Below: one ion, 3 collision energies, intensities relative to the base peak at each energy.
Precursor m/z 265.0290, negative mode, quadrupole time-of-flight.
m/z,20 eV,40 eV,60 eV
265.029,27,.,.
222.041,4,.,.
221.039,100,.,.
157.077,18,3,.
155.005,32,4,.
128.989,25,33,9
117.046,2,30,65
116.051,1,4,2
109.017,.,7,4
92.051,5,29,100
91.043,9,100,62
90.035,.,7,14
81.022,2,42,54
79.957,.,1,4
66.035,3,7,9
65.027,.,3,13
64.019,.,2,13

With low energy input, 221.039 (C10H9N2O2S-) is the prominent product ion; with high energy input, 92.051 (C6H6N-) is.
ADDUCT: [M-H]-
FORMULA: C11H10N2O4S
SMILES: C(=O)(O)c1cc(S(=O)(=O)Nc2ccccc2)c[nH]1
